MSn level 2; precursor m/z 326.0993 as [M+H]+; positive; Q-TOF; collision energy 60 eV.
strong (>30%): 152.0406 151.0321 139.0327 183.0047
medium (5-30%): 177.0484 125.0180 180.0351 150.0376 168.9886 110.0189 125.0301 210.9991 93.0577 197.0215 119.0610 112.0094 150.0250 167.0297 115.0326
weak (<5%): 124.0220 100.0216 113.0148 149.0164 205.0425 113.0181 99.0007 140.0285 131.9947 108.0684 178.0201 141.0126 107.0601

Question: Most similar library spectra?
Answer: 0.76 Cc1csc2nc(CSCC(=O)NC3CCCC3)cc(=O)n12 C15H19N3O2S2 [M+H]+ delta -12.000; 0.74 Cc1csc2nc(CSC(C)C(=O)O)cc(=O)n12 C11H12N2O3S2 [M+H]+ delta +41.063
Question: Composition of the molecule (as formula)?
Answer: C14H19N3O2S2
Question: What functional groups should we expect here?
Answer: amide; thioether; thiazole; pyrimidine
Question: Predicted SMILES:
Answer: CCCNC(=O)C(C)SCc1cc(=O)n2c(C)csc2n1
